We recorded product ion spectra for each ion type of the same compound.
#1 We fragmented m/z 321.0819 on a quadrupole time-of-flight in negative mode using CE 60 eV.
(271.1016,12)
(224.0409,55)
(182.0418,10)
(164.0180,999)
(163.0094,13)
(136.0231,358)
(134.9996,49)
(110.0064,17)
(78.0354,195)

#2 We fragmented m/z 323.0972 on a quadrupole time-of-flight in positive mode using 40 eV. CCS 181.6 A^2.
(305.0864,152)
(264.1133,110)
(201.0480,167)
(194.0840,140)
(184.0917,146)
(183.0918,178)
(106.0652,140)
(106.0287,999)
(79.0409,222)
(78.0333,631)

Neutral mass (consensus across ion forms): 322.0892 from 321.0819 as [M-H]-; 322.0899 from 323.0972 as [M+H]+
1. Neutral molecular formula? C17H14N4OS
2. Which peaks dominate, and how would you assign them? from the [M-H]- precursor, 224.0409 C13H8N2S-; 164.0180 C8H6NOS-; 136.0231 C7H6NS-; 78.0354 C5H4N-
3. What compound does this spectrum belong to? N-[2-methyl-4-(pyrimidin-2-ylsulfanyl)phenyl]pyridine-4-carboxamide
4. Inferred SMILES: c1(Sc2ncccn2)ccc(NC(=O)c2ccncc2)c(C)c1
